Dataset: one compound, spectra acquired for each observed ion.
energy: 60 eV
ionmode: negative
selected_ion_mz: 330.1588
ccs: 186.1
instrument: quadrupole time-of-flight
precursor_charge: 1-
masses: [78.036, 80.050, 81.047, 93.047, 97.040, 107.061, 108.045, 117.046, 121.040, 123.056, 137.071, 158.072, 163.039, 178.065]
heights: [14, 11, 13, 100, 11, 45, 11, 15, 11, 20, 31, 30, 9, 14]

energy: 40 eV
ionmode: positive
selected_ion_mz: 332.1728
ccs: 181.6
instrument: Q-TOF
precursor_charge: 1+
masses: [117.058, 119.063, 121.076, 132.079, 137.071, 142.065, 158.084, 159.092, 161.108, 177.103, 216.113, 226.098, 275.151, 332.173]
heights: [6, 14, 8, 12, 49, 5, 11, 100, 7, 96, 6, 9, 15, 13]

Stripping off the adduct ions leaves 331.1661 from 330.1588 as [M-H]-; 331.1655 from 332.1728 as [M+H]+.
Question: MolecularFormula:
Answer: C16H21N5O3
Question: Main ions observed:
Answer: from the [M-H]- precursor, 117.046 C7H5N2-, 93.047 C5H5N2-, 81.047 C4H5N2-, 80.050 C5H6N-, 78.036 C5H4N-
Question: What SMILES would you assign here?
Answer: Cn1c(N2CCC(Nc3ccnc(CO)c3)C2)cc(=O)n(C)c1=O
